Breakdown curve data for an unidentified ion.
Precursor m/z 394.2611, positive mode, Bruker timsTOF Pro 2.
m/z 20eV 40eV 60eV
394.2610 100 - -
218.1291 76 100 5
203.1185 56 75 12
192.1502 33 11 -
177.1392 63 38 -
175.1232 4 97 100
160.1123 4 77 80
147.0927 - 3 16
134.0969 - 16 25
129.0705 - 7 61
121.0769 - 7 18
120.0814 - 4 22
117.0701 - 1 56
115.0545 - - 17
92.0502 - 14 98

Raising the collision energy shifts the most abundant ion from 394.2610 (C23H32N5O+) to 175.1232 (C11H15N2+).
Question: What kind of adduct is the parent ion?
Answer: [M+H]+
Question: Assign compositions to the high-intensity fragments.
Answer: 218.1291 C12H16N3O+; 203.1185 C12H15N2O+; 192.1502 C11H18N3+; 177.1392 C11H17N2+; 175.1232 C11H15N2+; 160.1123 C11H14N+; 147.0927 C9H11N2+; 134.0969 C9H12N+
Question: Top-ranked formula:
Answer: C23H31N5O
Question: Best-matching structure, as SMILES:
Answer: CN1CCC(NC(=O)NC2CCN(Cc3ccncc3)CC2)C1c1ccccc1
